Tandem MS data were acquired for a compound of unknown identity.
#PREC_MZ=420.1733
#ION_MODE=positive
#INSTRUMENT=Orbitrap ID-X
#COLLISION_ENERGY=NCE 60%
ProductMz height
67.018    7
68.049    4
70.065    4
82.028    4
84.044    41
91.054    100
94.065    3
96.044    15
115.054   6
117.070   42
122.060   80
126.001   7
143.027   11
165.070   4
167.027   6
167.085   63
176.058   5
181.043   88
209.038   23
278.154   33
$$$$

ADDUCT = [M+H]+
FORMULA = C24H25N3O2S
SMILES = Cc1cnc2n(c1=O)C(CC(=O)NCCC(c1ccccc1)c1ccccc1)CS2
